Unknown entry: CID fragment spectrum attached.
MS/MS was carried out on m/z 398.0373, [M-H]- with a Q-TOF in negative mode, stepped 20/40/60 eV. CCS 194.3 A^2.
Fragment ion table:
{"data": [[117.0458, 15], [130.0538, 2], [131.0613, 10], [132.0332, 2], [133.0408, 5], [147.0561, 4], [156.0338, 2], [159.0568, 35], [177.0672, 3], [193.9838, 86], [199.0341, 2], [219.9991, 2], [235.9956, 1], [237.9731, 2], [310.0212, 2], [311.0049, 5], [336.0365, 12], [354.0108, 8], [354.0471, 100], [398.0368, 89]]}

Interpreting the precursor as [M-H]- gives M = 398.0373 + 1.0073, i.e. 399.0446 Da.
Of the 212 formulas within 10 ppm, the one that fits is C19H14ClN3O3S (+0.3 ppm, RDBE 14).
Interpretation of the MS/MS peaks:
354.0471 C18H13ClN3OS-, loss of carbon dioxide (CO2)
354.0108 C17H9ClN3O2S-, loss of C2H4O
336.0365 C18H11ClN3S-, loss of CH2O3
311.0049 C16H8ClN2OS-, loss of C3H5NO2
193.9838 C9H5ClNS-, loss of C10H8N2O3
159.0568 C9H7N2O-, loss of C10H6ClNO2S
133.0408 C7H5N2O-, loss of C12H8ClNO2S
131.0613 C8H7N2-, loss of C11H6ClNO3S
117.0458 C7H5N2-, loss of C12H8ClNO3S
Observed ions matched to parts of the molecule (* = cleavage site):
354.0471 *CCN(*)c1ccccc1NC(=O)c1csc(-c2cccc(Cl)c2)n1
354.0108 *C(=O)N(*)c1ccccc1NC(=O)c1csc(-c2cccc(Cl)c2)n1
311.0049 *c1ccccc1NC(=O)c1csc(-c2cccc(Cl)c2)n1
193.9838 *c1csc(-c2cccc(Cl)c2)n1
The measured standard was 2-(3-chlorophenyl)-N-[2-(2-oxo-1,3-oxazolidin-3-yl)phenyl]-1,3-thiazole-4-carboxamide (C19H14ClN3O3S), SMILES Clc1cccc(-c2nc(C(=O)Nc3ccccc3N3CCOC3=O)cs2)c1.
